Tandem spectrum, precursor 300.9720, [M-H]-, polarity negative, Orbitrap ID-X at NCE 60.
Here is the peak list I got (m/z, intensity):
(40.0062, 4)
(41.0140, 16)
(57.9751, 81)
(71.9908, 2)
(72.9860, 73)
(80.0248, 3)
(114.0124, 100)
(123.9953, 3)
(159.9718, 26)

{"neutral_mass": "301.9796", "precursor_ion": "C10H7Cl2N4OS-", "fragments": "41.0140 CHN2-; 40.0062 CN2-", "formula": "C10H8Cl2N4OS", "groups": "urea; benzene ring; aryl chloride", "smiles": "Cc1nnc(NC(=O)Nc2ccc(Cl)c(Cl)c2)s1"}
